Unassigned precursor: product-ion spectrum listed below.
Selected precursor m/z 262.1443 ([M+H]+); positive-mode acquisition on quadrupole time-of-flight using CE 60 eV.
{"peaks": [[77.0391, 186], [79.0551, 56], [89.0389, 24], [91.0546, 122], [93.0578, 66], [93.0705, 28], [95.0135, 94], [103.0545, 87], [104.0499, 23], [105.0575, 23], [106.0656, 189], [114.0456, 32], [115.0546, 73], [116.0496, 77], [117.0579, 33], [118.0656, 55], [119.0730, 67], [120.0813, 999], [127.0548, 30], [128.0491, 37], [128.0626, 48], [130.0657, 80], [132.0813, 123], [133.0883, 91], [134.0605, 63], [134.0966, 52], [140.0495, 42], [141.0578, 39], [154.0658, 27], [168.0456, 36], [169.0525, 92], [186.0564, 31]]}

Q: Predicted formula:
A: C15H19NO3
Q: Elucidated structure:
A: C1(C(=O)O)(C(=O)N(C)c2ccc(C(C)C)cc2)CC1
Q: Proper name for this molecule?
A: 1-{methyl[4-(propan-2-yl)phenyl]carbamoyl}cyclopropane-1-carboxylic acid
